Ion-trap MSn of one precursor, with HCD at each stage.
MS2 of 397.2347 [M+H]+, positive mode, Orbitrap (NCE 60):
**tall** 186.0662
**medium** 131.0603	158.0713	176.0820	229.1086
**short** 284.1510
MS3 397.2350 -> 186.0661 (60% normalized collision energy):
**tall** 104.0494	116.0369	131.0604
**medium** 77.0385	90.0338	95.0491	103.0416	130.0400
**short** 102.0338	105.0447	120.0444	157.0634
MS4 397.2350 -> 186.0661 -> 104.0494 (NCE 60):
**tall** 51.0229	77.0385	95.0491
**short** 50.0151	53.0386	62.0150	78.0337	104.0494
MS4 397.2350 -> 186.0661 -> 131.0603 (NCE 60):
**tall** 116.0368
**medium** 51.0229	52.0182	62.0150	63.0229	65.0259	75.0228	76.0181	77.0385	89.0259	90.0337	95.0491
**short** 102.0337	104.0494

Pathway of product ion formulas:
C21H29N6O2+ -(C11H21N3O)-> C10H8N3O+ -(C2HNO)-> C8H7N2+
1. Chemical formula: C21H28N6O2
2. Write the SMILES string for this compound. C(C(=O)N1CCCCC1)N1CCN(C(=O)c2ccc3c(NC)ncnc3c2)CC1
